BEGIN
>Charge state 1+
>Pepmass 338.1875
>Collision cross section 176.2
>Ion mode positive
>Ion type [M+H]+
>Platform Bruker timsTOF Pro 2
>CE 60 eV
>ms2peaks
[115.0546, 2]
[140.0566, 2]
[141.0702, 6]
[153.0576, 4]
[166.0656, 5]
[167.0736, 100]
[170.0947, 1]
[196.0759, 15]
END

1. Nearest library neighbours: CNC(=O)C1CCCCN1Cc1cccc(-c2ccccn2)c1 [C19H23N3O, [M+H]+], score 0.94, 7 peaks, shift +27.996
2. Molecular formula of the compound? C20H23N3O2
3. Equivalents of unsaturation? 11
4. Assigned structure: Cc1c(C(=O)NC2CCCC(C(N)=O)C2)cccc1-c1ccccn1
5. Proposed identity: N-(3-carbamoylcyclohexyl)-2-methyl-3-(pyridin-2-yl)benzamide
